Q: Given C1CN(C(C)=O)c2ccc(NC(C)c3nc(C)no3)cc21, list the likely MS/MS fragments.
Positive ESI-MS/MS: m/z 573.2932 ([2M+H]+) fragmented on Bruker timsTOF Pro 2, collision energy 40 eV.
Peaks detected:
201.102: 8 / 203.119: 100 / 229.112: 6 / 287.150: 20
CCS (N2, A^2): 238.4
